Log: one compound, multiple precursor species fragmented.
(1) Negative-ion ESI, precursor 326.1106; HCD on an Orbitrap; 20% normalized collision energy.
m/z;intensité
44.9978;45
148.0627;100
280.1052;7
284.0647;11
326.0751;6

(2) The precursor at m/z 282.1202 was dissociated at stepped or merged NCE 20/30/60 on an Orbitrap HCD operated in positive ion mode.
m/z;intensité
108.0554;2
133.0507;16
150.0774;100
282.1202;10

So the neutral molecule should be 281.1124 from 326.1106 as [M+HCOO]-; 281.1129 from 282.1202 as [M+H]+.
1. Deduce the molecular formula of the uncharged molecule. C11H15N5O4
2. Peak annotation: from the [M+H]+ precursor, 150.0774 C6H8N5+; 133.0507 C6H5N4+
3. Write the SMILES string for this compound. O1C(CO)C(O)C(O)C1n1cnc2c(N)nc(C)nc21
4. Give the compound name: 2-Methyladenosine
